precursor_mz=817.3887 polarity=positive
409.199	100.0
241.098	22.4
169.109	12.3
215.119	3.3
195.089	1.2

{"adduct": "[2M+H]+", "formula": "C21H24N6O3", "precursor_ion": "C42H49N12O6+", "fragments": "409.199 C21H25N6O3+, 241.098 C14H13N2O2+, 215.119 C13H15N2O+, 169.109 C7H13N4O+", "smiles": "Cc1ccc(Oc2ccc(NC(=O)N3CCC(c4nc(=O)[nH][nH]4)CC3)cn2)cc1C", "instrument": "Bruker timsTOF Pro 2", "collision_energy": "40 eV", "ccs": "272.4"}
